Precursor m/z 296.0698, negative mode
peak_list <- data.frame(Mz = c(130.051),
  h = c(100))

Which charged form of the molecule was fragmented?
[M-H]-
Suggest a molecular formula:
C14H16ClNO4
Structure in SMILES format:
O=C(O)C1CN(C(=O)CCc2ccccc2Cl)CCO1
Exam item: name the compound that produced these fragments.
4-[3-(2-chlorophenyl)propanoyl]morpholine-2-carboxylic acid
Instrument:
Bruker timsTOF Pro 2
CE:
40 eV
CCS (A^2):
166.2
